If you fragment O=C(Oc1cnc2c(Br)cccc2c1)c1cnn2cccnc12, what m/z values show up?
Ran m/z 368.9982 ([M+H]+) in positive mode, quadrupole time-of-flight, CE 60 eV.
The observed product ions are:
# Intense (30-100%)
118.0404; 146.0353
# Moderate (5-30%)
91.0297
# Faint (0-5%)
79.0299
CCS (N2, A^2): 175.7
